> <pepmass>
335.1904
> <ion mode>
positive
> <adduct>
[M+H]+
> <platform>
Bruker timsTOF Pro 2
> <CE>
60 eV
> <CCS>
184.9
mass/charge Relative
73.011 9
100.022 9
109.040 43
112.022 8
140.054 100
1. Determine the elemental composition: C17H26N4OS
2. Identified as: 5-methyl-N-[2-(4-methyl-1,3-thiazol-2-yl)propan-2-yl]-1-(pentan-3-yl)-1H-pyrazole-3-carboxamide
3. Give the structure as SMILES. CCC(CC)n1nc(C(=O)NC(C)(C)c2nc(C)cs2)cc1C
